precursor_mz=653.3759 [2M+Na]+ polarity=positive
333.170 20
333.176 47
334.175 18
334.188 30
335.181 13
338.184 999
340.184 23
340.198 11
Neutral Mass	315.1947
Formula	C18H25N3O2
Fragments	338.184 C18H25N3NaO2+
Instrument	Bruker timsTOF Pro 2
Collision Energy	20 eV
Ccs	265.6
